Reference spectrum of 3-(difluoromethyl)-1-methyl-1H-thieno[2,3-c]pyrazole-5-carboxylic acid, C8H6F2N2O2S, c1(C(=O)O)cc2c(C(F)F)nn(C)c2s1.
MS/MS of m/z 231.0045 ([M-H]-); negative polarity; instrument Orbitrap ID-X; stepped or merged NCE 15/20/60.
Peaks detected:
'74.0031' '23'
'94.0093' '56'
'167.0078' '7' [C7H4FN2S-]
'187.0140' '100' [C7H5F2N2S-]
